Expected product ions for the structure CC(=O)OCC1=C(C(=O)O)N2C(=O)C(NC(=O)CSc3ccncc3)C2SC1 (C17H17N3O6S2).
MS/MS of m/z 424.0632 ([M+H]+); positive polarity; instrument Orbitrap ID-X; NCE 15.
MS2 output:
292.0568 (100), 152.0162 (19, C7H6NOS+), 320.0517 (17, C14H14N3O2S2+), 141.0479 (15, C6H9N2S+), 112.0214 (10, C5H6NS+), 181.0428 (8, C8H9N2OS+), 364.0412 (6, C15H14N3O4S2+), 424.0623 (4, C17H18N3O6S2+), 165.0479 (4, C8H9N2S+), 226.0226 (4, C9H10N2OS2+), 209.0376 (3, C9H9N2O2S+)
